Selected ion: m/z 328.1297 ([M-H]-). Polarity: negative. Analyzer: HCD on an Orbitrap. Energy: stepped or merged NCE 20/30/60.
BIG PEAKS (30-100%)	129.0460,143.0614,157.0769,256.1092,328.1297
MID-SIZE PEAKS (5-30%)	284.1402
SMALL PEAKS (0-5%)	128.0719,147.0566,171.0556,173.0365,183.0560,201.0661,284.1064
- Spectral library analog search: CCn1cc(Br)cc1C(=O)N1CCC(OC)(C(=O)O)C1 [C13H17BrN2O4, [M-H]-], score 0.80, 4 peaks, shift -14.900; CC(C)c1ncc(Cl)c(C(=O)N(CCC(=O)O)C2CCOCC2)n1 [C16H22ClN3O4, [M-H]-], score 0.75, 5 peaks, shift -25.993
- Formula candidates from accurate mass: C17H19N3O4 (-1.8 ppm), C10H16FN9O3 (+2.9 ppm), C17H22ClF2NO (+3.6 ppm), C10H24FN5O2S2 (+4.3 ppm); 23 CHNOPSFCl formulas within 5 ppm
- Proposed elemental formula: C17H19N3O4
- Assign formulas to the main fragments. 284.1402 C16H18N3O2-, 256.1092 C14H14N3O2-, 129.0460 C8H5N2-
- What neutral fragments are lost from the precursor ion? CO2 (carbon dioxide) to 284.1402
- Contained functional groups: carboxylic acid, amide, pyridine
- Elucidated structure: C1CC(N(CCC(=O)O)C(=O)c2nccc3cccnc23)CCO1
